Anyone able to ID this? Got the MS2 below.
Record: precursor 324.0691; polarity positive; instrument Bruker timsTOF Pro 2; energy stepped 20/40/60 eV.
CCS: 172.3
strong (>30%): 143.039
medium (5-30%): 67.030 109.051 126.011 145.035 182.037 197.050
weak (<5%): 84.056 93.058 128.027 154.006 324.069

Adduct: [M+H]+
Formula: C13H14ClN5OS
Smiles: Nc1cc(N)nc(SCCC(=O)Nc2ccccc2Cl)n1
